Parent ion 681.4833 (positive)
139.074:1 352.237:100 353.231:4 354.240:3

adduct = [2M+Na]+
neutral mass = 329.2467
formula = C20H31N3O
fragments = 352.237 C20H31N3NaO+
instrument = Bruker timsTOF Pro 2
collision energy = 40 eV
ccs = 268.4
